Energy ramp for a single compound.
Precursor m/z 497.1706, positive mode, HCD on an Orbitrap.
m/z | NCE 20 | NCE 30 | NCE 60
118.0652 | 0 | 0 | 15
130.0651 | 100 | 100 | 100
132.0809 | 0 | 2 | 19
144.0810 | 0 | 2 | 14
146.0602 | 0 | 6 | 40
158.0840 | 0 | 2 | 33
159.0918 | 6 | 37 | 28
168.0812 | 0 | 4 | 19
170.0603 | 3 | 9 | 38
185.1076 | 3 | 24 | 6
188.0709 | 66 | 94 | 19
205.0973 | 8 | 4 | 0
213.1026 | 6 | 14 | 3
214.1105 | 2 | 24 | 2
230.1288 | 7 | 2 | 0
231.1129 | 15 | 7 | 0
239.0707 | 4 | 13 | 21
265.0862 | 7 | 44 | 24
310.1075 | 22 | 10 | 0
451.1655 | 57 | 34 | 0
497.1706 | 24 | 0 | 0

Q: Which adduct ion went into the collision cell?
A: [M+H]+
Q: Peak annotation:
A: 451.1655 C28H23N2O4+, 310.1075 C18H16NO4+, 265.0862 C17H13O3+, 239.0707 C15H11O3+, 231.1129 C13H15N2O2+, 214.1105 C13H14N2O+, 213.1026 C13H13N2O+, 188.0709 C11H10NO2+
Q: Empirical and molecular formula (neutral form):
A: C29H24N2O6
Q: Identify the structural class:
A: Phenylpropanoids and polyketides > Neoflavonoids
Q: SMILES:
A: CC(Oc1ccc2c(-c3ccccc3)cc(=O)oc2c1)C(=O)NC(Cc1c[nH]c2ccccc12)C(=O)O
Q: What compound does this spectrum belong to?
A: EiM07-19711
